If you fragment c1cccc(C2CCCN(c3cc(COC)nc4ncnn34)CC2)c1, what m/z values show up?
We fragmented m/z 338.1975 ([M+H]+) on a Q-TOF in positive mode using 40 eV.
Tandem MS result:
major: 91.0543 [C7H7+]; 117.0703 [C9H9+]; 129.0702 [C10H9+]; 131.0859 [C10H11+]; 338.1975 [C19H24N5O+]
moderate: 133.0512 [C6H5N4+]; 162.0777 [C7H8N5+]; 306.1716 [C18H20N5+]
Collision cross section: 181.6
